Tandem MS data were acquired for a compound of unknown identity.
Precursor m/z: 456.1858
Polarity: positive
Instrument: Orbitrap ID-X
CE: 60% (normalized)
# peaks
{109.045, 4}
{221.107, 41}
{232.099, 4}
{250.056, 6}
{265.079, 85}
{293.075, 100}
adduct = [M+H]+
formula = C26H25N5OS
smiles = C1CN(C(=O)c2cc3c(s2)-c2c(C)nn(-c4ccccc4)c2CC3)CCN1c1ccccn1
name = 1-{8-METHYL-6-PHENYL-4H,5H,6H-THIENO[2,3-E]INDAZOLE-2-CARBONYL}-4-(PYRIDIN-2-YL)PIPERAZINE
